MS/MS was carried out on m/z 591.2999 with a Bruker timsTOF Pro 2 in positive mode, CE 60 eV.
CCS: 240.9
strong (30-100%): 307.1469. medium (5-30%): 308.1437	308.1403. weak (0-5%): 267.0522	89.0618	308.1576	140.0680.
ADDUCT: [2M+Na]+
FORMULA: C14H24N2O2S
SMILES: CCC(C)(CC)NC(=O)C1CSC2(C)CCC(=O)N12
NAME: 7a-methyl-N-(3-methylpentan-3-yl)-5-oxo-hexahydropyrrolo[2,1-b][1,3]thiazole-3-carboxamide
